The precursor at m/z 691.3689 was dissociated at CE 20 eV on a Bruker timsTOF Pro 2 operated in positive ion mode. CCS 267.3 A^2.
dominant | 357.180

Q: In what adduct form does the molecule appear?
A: [2M+Na]+
Q: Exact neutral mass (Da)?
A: 334.1893
Q: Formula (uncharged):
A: C18H26N2O4
Q: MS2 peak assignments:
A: 357.180 C18H26N2NaO4+
Q: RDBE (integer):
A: 7
